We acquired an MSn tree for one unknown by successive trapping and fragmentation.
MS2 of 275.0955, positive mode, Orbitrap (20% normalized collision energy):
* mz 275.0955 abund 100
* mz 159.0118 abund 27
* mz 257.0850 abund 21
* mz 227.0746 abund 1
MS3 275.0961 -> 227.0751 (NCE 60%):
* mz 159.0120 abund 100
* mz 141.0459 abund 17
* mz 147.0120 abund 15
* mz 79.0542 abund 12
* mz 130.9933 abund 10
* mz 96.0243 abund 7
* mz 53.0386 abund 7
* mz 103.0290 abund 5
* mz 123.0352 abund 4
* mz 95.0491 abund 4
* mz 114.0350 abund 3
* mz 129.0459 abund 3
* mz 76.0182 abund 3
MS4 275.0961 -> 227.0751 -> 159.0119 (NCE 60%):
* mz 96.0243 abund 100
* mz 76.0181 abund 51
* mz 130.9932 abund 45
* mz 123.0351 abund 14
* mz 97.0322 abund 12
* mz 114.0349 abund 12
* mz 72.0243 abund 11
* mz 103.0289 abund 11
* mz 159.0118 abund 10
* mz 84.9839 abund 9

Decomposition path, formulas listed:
C12H17ClFN2O2+ -(CH4O2)-> C11H13ClFN2+ -(C5H8)-> C6H5ClFN2+
adduct	[M+H]+
formula	C12H16ClFN2O2
smiles	OC1(CCNc2c(F)cncc2Cl)CCOCC1
